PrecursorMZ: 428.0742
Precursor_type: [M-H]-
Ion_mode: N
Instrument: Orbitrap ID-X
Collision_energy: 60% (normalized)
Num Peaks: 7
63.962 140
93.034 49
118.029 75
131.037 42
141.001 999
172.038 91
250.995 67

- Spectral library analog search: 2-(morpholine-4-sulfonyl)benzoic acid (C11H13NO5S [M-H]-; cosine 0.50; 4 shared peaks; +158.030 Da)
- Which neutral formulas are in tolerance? C25H13F2NO4 (+0.5 ppm), C20H19N3O4S2 (-0.5 ppm), C12H27Cl2FN3O4PS (-1.4 ppm), C18H24NO5PS2 (-4.4 ppm); 130 CHNOPSFCl formulas within 5 ppm
- Candidate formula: C20H19N3O4S2
- What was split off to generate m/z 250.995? C10H11NO2
- Deduced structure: O=C(CSc1ccc(S(=O)(=O)c2ccccc2)nn1)Nc1ccc(OCC)cc1
- Proper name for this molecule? 2-{[6-(BENZENESULFONYL)PYRIDAZIN-3-YL]SULFANYL}-N-(4-ETHOXYPHENYL)ACETAMIDE
